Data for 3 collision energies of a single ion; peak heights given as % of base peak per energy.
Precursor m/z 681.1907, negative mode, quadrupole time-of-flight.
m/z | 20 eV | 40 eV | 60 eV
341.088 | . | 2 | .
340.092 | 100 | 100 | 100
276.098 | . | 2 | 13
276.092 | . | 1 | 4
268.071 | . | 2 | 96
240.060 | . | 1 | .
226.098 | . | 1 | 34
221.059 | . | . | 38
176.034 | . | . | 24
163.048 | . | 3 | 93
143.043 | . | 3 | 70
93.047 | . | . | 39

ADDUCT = [2M-H]-
FRAGMENTS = 340.092 C15H13F3N3O3-; 268.071 C12H9F3N3O-; 226.098 C13H12N3O-; 143.043 C6H5F2N2-
FORMULA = C15H14F3N3O3
SMILES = CCn1ncc(C(=O)NCc2cccc(C(=O)O)c2)c1C(F)(F)F
